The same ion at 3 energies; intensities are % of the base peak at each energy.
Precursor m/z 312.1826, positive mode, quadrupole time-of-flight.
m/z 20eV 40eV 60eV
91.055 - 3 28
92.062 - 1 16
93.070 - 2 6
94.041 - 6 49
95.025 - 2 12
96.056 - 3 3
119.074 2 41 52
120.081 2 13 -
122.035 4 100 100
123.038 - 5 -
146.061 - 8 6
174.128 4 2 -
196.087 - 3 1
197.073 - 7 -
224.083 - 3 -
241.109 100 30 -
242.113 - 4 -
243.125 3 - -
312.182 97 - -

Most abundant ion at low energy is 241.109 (C13H13N4O+); at high energy it is 122.035 (C5H4N3O+).
Adduct: [M+H]+
Fragments: 241.109 C13H13N4O+; 122.035 C5H4N3O+; 119.074 C8H9N+; 94.041 C4H4N3+; 92.062 C7H8+; 91.055 C7H7+
Formula: C17H21N5O
Smiles: Nc1ncncc1C(=O)NCc1ccc(CN2CCCC2)cc1
